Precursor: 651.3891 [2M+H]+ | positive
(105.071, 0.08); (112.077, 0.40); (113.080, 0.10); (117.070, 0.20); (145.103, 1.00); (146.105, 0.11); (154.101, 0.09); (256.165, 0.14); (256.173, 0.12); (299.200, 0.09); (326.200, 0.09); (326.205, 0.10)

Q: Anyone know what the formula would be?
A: C18H23N5O
Q: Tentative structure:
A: CC1(c2ccccc2)CCCN1C(=O)C1CCc2nnnn2CC1
Q: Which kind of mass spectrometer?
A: Bruker timsTOF Pro 2
Q: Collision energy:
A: 60 eV
Q: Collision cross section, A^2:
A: 274.0
